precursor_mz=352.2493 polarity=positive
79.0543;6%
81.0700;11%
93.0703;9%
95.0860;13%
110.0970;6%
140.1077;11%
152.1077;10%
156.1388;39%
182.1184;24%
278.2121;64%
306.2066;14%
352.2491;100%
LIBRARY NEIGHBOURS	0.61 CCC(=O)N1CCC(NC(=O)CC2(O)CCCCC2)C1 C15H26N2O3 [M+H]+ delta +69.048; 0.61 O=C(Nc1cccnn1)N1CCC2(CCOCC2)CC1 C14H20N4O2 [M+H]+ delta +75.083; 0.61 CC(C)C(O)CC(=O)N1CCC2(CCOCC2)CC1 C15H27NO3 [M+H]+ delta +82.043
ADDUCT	[M+H]+
FORMULA	C20H33NO4
FRAGMENTS	306.2066 C18H28NO3+, 278.2121 C17H28NO2+, 182.1184 C10H16NO2+, 156.1388 C9H18NO+, 152.1077 C9H14NO+, 140.1077 C8H14NO+, 95.0860 C7H11+, 81.0700 C6H9+
SMILES	CCOC(=O)C1CCC(CC(=O)N2CCC3(CCOCC3)CC2)CC1
INSTRUMENT	Bruker timsTOF Pro 2
COLLISION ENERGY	stepped 20/40/60 eV
CCS	193.3
